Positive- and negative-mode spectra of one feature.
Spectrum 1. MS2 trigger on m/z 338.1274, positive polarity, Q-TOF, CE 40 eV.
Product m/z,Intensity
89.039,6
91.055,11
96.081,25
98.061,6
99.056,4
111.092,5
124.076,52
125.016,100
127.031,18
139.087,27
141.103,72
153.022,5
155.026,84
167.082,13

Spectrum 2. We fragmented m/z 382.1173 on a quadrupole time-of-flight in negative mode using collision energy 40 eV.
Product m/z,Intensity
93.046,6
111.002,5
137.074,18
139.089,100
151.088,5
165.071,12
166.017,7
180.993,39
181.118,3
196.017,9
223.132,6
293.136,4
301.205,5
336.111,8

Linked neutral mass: 337.1201 from 338.1274 as [M+H]+, 337.1191 from 382.1173 as [M+HCOO]-
{"formula": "C16H20ClN3O3", "fragments": "from the [M+H]+ precursor, 155.026 C8H8ClO+; 141.103 C7H13N2O+; 139.087 C7H11N2O+; 125.016 C7H6Cl+; 124.076 C7H10NO+", "smiles": "COc1ccc(Cl)cc1CNC(=O)N1CCCC2C(=O)NCC21"}
